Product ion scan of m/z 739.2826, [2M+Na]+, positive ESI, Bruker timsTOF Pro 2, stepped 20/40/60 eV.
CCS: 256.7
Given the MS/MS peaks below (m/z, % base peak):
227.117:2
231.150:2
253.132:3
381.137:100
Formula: C18H22N4O2S
